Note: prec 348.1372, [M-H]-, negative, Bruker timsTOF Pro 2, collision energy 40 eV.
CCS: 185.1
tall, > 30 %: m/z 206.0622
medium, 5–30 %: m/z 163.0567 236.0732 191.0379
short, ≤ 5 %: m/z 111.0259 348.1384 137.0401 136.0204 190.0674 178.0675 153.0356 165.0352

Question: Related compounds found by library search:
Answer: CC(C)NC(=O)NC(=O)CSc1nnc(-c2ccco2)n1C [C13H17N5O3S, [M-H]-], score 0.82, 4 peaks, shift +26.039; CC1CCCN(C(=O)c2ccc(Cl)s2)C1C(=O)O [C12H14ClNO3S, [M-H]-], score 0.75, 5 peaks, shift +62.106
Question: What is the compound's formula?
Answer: C17H20FN3O4
Question: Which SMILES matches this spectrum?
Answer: CC(C)c1noc(C2(NC(=O)c3cccc(F)c3O)CCOCC2)n1
